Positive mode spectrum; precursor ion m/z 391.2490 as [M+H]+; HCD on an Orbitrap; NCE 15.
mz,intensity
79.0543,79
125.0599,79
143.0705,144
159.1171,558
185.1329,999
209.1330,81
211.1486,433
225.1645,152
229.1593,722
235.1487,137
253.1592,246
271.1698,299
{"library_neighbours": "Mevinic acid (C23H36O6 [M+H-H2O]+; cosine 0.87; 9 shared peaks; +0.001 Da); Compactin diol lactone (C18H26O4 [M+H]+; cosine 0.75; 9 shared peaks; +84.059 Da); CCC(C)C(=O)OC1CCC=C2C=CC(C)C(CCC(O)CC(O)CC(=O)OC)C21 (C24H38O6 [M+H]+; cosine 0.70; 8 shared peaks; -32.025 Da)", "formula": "C23H34O5", "class": "Organoheterocyclic compounds > Lactones > Delta valerolactones", "np_class": "Polyketides; Cyclic polyketides", "smiles": "C(C)(CC)C(=O)OC1CCC=C2C=CC(C)C(CCC3CC(O)CC(=O)O3)C21", "name": "Mevastatin", "main_genus": "Penicillium"}
